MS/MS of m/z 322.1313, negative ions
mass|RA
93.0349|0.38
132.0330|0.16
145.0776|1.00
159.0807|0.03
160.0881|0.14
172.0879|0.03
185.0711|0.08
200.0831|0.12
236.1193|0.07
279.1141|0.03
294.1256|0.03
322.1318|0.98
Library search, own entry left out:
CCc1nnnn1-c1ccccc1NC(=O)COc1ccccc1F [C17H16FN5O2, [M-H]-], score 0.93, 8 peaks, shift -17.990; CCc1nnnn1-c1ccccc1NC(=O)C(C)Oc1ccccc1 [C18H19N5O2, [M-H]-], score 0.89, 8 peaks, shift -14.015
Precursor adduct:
[M-H]-
What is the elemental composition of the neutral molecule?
C17H17N5O2
Precursor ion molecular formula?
C17H16N5O2-
Proposed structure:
CCc1nnnn1-c1ccccc1NC(=O)COc1ccccc1
Instrument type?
Bruker timsTOF Pro 2
CE:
20 eV
CCS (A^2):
175.1
